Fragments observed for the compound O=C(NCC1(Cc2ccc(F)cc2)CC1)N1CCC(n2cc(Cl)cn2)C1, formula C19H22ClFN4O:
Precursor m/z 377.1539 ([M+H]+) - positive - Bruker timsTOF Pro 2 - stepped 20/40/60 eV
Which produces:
> 109.046|0.32 "C7H6F+"
> 135.061|0.27 "C9H8F+"
> 155.038|0.29
> 163.093|0.93 "C11H12F+"
> 172.064|0.22
> 198.044|1.00 "C8H9ClN3O+"
> 377.155|0.37 "C19H23ClFN4O+"
Collision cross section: 183.7
